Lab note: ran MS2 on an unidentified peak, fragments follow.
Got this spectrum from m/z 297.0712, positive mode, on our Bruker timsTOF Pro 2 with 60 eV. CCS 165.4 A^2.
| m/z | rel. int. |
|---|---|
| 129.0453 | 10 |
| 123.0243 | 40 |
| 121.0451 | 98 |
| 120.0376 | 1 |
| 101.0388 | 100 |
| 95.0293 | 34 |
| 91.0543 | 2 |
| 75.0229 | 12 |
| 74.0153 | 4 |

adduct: [M+H]+
formula: C13H13FN2O3S
rdbe: 8
smiles: O=S1(=O)CCCN1Cc1ncc(-c2cccc(F)c2)o1
